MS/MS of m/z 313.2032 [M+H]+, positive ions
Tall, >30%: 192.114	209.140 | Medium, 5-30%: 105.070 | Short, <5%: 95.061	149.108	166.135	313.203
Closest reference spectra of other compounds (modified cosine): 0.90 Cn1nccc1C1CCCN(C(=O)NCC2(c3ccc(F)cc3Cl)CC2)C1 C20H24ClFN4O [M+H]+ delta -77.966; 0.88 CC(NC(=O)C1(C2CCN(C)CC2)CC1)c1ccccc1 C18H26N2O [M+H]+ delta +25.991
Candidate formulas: C10H26ClFN8 (+2.0 ppm), C18H24N4O (+2.9 ppm), C17H29ClN2O (-2.9 ppm), C11H21FN10 (+7.9 ppm); 19 CHNOPSFCl formulas within 10 ppm
What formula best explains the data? C18H24N4O
Annotated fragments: 209.140 C10H17N4O+, 192.114 C10H14N3O+, 105.070 C8H9+
SMILES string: CC(NC(=O)N1CCC(Cc2cnn(C)c2)C1)c1ccccc1
Instrument: Bruker timsTOF Pro 2
Collision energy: 20 eV
Collision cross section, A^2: 169.7
